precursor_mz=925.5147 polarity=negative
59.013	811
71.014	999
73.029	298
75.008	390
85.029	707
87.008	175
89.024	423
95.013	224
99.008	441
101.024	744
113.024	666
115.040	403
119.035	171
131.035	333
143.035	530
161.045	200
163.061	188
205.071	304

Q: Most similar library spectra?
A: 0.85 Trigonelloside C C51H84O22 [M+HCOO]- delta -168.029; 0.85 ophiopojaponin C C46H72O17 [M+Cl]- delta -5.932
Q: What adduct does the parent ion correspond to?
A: [M-H]-
Q: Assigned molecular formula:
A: C48H78O17
Q: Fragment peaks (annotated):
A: 101.024 C4H5O3-, 71.014 C3H3O2-, 59.013 C2H3O2-
Q: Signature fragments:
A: 113.024 = hexuronic-acid or hexose ring fragment, 59.013 = acetate or sugar cross-ring ion
Q: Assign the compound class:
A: Lipids and lipid-like molecules > Prenol lipids > Terpene glycosides
Q: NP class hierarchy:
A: Terpenoids > Triterpenoids > Oleanane triterpenoids
Q: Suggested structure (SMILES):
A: CC1OC(OC2C(OC3C(OC4CCC5(C)C(CCC6(C)C5CC=C5C7CC(C)(C)CC(O)C7(C)CCC56C)C4(C)C)OC(C(=O)O)C(O)C3O)OC(CO)C(O)C2O)C(O)C(O)C1O
Q: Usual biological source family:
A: Fabaceae
Q: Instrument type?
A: Orbitrap ID-X
Q: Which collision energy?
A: NCE 45%
